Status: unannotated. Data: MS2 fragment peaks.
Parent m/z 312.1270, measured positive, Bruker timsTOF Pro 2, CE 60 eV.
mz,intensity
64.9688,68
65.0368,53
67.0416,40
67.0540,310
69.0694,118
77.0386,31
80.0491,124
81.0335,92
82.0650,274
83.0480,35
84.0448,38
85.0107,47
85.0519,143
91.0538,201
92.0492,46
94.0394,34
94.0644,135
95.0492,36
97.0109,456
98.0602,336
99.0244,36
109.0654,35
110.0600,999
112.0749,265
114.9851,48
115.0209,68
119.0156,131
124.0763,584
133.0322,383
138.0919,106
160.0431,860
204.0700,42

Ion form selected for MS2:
[M+H]+
MolecularFormula:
C15H21NO4S
Structure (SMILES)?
Cc1cccc(OCCNC(=O)CC2CCS(=O)(=O)C2)c1
Name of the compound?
2-(1,1-dioxo-1lambda6-thiolan-3-yl)-N-[2-(3-methylphenoxy)ethyl]acetamide
